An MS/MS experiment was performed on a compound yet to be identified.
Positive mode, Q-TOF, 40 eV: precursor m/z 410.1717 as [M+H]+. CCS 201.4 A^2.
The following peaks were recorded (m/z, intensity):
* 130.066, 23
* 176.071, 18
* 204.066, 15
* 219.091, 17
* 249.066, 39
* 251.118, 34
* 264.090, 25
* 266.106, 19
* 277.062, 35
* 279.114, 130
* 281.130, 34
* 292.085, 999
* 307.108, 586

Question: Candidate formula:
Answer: C22H23N3O5
Question: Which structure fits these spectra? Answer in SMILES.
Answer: COc1ccc(-c2nn(-c3ccccc3)cc2C(=O)N(C)CCC(=O)O)c(OC)c1
